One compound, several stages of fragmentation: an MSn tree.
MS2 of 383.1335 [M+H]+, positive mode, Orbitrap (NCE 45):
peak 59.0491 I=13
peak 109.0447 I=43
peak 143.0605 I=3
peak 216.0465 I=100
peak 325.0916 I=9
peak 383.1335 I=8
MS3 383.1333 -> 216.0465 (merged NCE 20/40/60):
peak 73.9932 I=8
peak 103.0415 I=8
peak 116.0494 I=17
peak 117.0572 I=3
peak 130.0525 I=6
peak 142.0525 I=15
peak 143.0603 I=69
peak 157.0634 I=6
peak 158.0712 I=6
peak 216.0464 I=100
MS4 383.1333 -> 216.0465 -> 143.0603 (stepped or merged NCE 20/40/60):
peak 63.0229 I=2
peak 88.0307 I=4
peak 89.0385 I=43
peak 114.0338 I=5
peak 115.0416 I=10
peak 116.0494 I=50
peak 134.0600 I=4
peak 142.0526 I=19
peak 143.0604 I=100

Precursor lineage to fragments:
C20H20FN4OS+ -(C10H12FO)-> C10H8N4S+
1. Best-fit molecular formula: C20H19FN4OS
2. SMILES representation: Fc1ccccc1CSc1nnc(-c2c[nH]c3ccccc23)n1CCOC
